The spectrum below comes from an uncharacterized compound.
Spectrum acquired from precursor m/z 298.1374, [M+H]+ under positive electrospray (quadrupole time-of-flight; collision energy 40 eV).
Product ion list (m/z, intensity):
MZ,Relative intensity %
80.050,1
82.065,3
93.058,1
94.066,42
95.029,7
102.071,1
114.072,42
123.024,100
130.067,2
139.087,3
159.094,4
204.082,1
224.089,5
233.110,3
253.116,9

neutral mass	297.1289
precursor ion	C14H18F2N3O2+
fragments	253.116 C13H15F2N2O+, 123.024 C7H4FO+, 114.072 C6H9FN+, 95.029 C6H4F+, 94.066 C6H8N+
neutral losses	CH3NO (formamide (or NH3 + CO)) to 253.116
formula	C14H17F2N3O2
rdbe	7
groups	amide, tertiary amine, benzene ring, pyrrolidine, aryl fluoride
name	N-{[(2S,4S)-1-(carbamoylmethyl)-4-fluoropyrrolidin-2-yl]methyl}-2-fluorobenzamide
smiles	NC(=O)CN1CC(F)CC1CNC(=O)c1ccccc1F
